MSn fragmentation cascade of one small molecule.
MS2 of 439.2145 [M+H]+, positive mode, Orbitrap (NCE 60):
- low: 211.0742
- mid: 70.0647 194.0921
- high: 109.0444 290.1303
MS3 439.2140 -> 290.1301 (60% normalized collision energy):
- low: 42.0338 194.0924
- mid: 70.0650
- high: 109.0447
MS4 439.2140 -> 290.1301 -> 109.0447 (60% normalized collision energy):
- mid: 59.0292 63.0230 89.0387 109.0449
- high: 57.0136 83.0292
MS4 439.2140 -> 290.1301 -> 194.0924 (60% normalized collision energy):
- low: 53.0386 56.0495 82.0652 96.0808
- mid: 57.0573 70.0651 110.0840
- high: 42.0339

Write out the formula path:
C24H28FN4O3+ -(C9H11NO)-> C15H17FN3O2+ -(C8H11N3O2)-> C7H6F+
C24H28FN4O3+ -(C9H11NO)-> C15H17FN3O2+ -(C6H5F)-> C9H12N3O2+
FORMULA: C24H27FN4O3
SMILES: O=C(CN1CCC2(CC1)NC(=O)N(Cc1ccc(F)cc1)C2=O)NCCc1ccccc1
